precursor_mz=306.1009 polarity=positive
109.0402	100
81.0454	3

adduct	[M+H]+
formula	C15H16ClN3O2
fragments	109.0402 C5H5N2O+, 81.0454 C4H5N2+
smiles	CCC1CN(C(=O)c2cn(C)cn2)c2cccc(Cl)c2O1
name	8-chloro-2-ethyl-4-(1-methyl-1H-imidazole-4-carbonyl)-3,4-dihydro-2H-1,4-benzoxazine
instrument	Bruker timsTOF Pro 2
collision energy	40 eV
ccs	171.9
